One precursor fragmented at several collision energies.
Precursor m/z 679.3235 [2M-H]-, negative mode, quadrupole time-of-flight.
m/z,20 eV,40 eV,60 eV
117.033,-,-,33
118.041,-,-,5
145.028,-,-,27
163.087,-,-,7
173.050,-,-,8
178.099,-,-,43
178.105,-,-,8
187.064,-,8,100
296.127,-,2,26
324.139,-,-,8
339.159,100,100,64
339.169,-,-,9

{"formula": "C17H20N6O2", "smiles": "COc1c(C2CCCN2C(=O)c2ccc3[nH]nnc3c2)c(C)nn1C"}
